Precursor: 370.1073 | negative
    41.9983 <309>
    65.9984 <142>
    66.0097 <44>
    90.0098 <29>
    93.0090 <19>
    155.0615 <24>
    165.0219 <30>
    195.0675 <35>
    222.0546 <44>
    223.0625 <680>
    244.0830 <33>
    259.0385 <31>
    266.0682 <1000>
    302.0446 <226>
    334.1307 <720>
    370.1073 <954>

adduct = [M-H]-
candidate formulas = C14H23ClFNO7 (-0.4 ppm), C18H18ClN5O2 (-0.9 ppm), C16H19F6NS (+0.9 ppm), C16H22NO7P (+3.2 ppm); 49 CHNOPSFCl formulas within 5 ppm
formula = C18H18ClN5O2
fragments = 334.1307 C18H16N5O2-, 302.0446 C13H9ClN5O2-, 266.0682 C13H8N5O2-, 244.0830 C11H10N5O2-, 41.9983 CNO-
groups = benzene ring; pyrimidine; aryl chloride
name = 7-[(2-chlorobenzyl)amino]-3-cyclopentylpyrimido[4,5-d]pyrimidine-2,4(1H,3H)-dione
smiles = O=c1[nH]c2nc(NCc3ccccc3Cl)ncc2c(=O)n1C1CCCC1
instrument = Orbitrap ID-X, MSn scans merged into one pseudo-MS2
collision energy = NCE 20/40/45/60 merged
